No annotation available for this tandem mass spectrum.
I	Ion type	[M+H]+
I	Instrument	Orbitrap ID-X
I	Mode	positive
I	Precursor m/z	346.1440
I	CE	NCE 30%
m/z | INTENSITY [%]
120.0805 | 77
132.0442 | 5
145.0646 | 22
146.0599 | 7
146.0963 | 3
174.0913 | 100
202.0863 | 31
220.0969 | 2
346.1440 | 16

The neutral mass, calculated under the [M+H]+ assumption, is 346.1440 - 1.0073 = 345.1367 Da.
Formula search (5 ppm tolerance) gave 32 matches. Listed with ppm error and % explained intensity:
C14H21ClFN5O2 -0.2 ppm, 100%
C22H19NO3 +0.7 ppm, 100%
C15H19N7OS -1.3 ppm, 100%
C12H17F2N7O3 +1.8 ppm, 100%
C19H20FNO4 -2.6 ppm, 100%
Equal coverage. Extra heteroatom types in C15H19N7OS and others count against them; C22H19NO3 stands (+0.7 ppm, RDBE 14).
Observed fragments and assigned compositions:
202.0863 C12H12NO2+, loss of C10H8O
174.0913 C11H12NO+, loss of C11H8O2
146.0963 C10H12N+, loss of C12H8O3
146.0599 C9H8NO+, loss of C13H12O2
145.0646 C10H9O+, loss of C12H11NO2
132.0442 C8H6NO+, loss of C14H14O2
120.0805 C8H10N+, loss of C14H10O3
Spectrum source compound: c1cc(N2CC(C(=O)Oc3cccc4ccccc34)CC2=O)ccc1C, C22H19NO3.
